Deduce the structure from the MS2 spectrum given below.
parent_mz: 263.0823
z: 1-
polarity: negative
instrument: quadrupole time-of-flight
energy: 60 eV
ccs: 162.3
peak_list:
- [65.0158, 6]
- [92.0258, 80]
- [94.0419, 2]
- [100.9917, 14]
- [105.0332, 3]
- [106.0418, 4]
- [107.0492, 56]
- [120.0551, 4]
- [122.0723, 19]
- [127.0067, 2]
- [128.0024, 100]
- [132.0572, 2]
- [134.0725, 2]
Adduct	[M-H]-
Neutral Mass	264.0890
Precursor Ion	C11H12ClN6-
Fragments	128.0024 C4H3ClN3-; 107.0492 C5H5N3-; 92.0258 C4H2N3-
Formula	C11H13ClN6
Smiles	Clc1cnc(N2CCC(c3nnc[nH]3)CC2)nc1
Name	5-chloro-2-[4-(4H-1,2,4-triazol-3-yl)piperidin-1-yl]pyrimidine
